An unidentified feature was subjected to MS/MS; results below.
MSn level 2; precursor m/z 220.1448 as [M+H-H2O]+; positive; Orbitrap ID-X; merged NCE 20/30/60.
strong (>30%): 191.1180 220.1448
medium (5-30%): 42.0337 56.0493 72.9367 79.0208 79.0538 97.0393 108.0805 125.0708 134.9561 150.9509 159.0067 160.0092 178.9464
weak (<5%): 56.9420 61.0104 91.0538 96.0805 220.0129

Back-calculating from [M+H-H2O]+, 220.1448 + 17.0033 yields a neutral mass of 237.1481 Da.
Of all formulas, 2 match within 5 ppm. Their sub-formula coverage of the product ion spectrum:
C12H19N3O2 +1.5 ppm, 74%
C9H20FN3O3 -3.3 ppm, 52%
Assigned: C12H19N3O2; ppm error +1.5; rings + double bonds 5.
The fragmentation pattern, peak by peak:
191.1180 C11H15N2O+, loss of CH3N
125.0708 C6H9N2O+, loss of C6H9N
108.0805 C7H10N+, loss of C5H8N2O
97.0393 C4H5N2O+, loss of C8H13N
79.0538 C6H7+, loss of C6H11N3O
56.0493 C3H6N+, loss of C9H12N2O
42.0337 C2H4N+, loss of C10H14N2O
Each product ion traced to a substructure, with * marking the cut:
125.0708 *c1cn(CC)nc1C(*)O
Verdict: CCn1cc2c(n1)C(O)CC1(CCNCC1)O2 (formula C12H19N3O2).
